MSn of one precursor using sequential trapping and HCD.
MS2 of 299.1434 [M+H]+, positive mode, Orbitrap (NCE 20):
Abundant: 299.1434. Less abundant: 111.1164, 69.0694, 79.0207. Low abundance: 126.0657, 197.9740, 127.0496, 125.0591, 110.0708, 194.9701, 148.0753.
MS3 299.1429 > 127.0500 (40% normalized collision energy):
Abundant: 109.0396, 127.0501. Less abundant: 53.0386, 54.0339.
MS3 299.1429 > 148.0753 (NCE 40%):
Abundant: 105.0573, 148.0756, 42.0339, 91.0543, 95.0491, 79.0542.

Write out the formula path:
C14H23N2O3S+ -(C5H13NO2S)-> C9H10NO+
Write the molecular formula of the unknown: C14H22N2O3S
Elucidated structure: CC1CC(C)CC(c2nc(C3(S(C)(=O)=O)CC3)no2)C1
